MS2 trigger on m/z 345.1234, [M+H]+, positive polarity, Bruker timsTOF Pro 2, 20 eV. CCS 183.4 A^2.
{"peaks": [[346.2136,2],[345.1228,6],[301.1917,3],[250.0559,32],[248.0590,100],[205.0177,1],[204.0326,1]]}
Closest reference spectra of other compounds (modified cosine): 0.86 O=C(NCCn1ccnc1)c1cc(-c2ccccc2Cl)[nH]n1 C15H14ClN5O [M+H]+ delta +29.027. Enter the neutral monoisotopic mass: 344.1152. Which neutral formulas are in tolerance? C13H18ClFN6O2 (-0.7 ppm), C16H17ClN6O (+2.6 ppm), C14H27ClFO2PS (+5.6 ppm); 82 CHNOPSFCl formulas within 10 ppm. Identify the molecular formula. C16H17ClN6O. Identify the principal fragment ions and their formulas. 248.0590 C12H11ClN3O+. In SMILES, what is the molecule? CCc1nncn1CCNC(=O)c1cc(-c2ccccc2Cl)[nH]n1.
